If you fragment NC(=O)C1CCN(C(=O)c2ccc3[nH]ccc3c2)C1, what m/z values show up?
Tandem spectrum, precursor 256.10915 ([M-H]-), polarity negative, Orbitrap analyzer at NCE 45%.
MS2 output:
- dominant [over 30%]: 41.99834 [CNO-] / 70.02975 [C3H4NO-] / 113.07227 [C5H9N2O-] / 116.05084 [C8H6N-] / 159.05676 [C9H7N2O-] / 171.05690 [C10H7N2O-] / 213.10413 [C13H13N2O-] / 256.11017 [C14H14N3O2-]
- intermediate [5 to 30%]: 84.04552 [C4H6NO-] / 115.04307 [C8H5N-] / 141.04614 [C9H5N2-] / 155.06183 [C10H7N2-] / 160.04079 / 185.07259 [C11H9N2O-]
- minor [up to 5%]: 143.03825 [C9H5NO-] / 144.04597 [C9H6NO-]
